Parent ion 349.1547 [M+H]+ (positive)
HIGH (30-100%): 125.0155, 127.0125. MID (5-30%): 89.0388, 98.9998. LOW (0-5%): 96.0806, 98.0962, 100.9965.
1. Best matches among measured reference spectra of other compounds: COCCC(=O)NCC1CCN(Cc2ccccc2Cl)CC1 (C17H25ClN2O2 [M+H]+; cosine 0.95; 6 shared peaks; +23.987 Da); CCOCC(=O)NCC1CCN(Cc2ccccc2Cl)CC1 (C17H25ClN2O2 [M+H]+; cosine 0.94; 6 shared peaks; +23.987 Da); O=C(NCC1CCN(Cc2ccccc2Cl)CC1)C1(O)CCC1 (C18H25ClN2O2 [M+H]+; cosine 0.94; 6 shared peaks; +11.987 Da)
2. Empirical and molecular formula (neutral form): C16H21ClN6O
3. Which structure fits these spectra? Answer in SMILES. O=C(Cn1cnnn1)NCC1CCN(Cc2ccccc2Cl)CC1
4. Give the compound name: N-({1-[(2-chlorophenyl)methyl]piperidin-4-yl}methyl)-2-(1H-1,2,3,4-tetrazol-1-yl)acetamide
5. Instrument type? Bruker timsTOF Pro 2
6. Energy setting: 60 eV
7. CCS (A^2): 173.3
